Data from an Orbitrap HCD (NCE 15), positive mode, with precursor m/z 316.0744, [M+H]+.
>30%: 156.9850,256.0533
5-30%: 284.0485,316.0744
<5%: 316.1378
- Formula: C14H15ClFNO4
- Top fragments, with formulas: 284.0485 C13H12ClFNO3+, 256.0533 C12H12ClFNO2+, 156.9850 C7H3ClFO+
- Groups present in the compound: ester; amide; methoxy; benzene ring; pyrrolidine; aryl fluoride; aryl chloride
- Assigned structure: COC(=O)C1CC(OC)CN1C(=O)c1ccc(F)cc1Cl
